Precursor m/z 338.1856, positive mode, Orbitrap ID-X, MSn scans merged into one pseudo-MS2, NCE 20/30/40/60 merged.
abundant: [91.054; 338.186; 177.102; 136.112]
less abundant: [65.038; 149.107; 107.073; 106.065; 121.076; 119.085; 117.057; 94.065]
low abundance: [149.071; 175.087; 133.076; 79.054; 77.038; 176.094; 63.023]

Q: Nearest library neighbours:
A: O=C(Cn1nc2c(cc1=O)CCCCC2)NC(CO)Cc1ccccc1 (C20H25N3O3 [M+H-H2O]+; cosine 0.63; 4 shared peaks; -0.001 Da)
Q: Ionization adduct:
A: [M+H]+
Q: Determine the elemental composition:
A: C20H23N3O2
Q: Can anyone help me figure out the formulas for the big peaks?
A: 177.102 C10H13N2O+; 149.107 C9H13N2+; 136.112 C9H14N+; 121.076 C7H9N2+; 119.085 C9H11+; 107.073 C7H9N+; 106.065 C7H8N+; 91.054 C7H7+
Q: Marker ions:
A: 91.054 = benzyl/tropylium
Q: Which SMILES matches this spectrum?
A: CCN1C(=O)Cc2cc(NC(=O)NCCCc3ccccc3)ccc21
